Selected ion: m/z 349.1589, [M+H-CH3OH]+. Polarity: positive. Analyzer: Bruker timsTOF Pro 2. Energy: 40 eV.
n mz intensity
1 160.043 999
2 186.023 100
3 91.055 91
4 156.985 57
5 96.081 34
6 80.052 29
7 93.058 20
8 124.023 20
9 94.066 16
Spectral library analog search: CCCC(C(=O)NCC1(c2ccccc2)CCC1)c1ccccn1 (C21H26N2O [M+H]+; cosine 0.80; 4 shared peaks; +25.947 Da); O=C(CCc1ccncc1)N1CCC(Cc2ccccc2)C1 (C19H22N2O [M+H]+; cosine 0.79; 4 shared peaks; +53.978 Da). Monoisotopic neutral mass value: 380.1770. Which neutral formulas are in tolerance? C12H28N8O2S2 (+0.5 ppm), C17H33O5PS (-2.1 ppm), C19H28N2O4S (+2.3 ppm), C24H25FO3 (-2.5 ppm); 78 CHNOPSFCl formulas within 10 ppm. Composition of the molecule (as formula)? C19H28N2O4S. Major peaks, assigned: 186.023 C7H8NO3S+, 160.043 C6H10NO2S+, 96.081 C6H10N+, 91.055 C7H7+. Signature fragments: 91.055 = benzyl/tropylium. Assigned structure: CCC(CCc1ccccc1)NC(=O)N1CC2C(OC)CS(=O)(=O)C2C1.
